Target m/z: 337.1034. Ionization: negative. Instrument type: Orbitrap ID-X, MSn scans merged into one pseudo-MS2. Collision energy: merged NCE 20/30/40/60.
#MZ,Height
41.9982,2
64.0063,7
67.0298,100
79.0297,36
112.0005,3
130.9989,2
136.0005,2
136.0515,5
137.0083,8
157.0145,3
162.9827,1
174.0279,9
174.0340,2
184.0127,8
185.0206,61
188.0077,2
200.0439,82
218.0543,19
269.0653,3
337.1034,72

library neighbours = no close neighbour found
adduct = [M-H]-
candidate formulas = C8H21ClF2N6O2S (+1.0 ppm), C14H13F3N6O (+1.1 ppm), C13H23ClF4OS (+3.7 ppm), C17H12F2N6 (+4.5 ppm); 39 CHNOPSFCl formulas within 5 ppm
formula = C14H13F3N6O
precursor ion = C14H12F3N6O-
fragments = 269.0653 C11H8F3N4O-, 200.0439 C8H5F3N3-, 184.0127 C7HF3N3-, 136.0515 C6H6N3O-, 79.0297 C4H3N2-, 67.0298 C3H3N2-
smiles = Cn1nc(C(F)(F)F)c2cc(C(=O)NCCn3cccn3)cnc21
